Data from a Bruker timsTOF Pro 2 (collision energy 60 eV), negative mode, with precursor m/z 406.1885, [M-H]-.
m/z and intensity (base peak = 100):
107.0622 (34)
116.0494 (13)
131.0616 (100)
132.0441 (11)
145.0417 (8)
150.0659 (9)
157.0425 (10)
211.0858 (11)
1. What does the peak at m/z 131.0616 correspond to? C8H7N2-
2. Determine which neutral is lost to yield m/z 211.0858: C9H13N3O2
3. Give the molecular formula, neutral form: C22H25N5O3
4. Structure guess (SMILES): COC1(c2nc(Cc3ccccc3)no2)CCN(C(=O)c2n[nH]c3c2CCC3)CC1
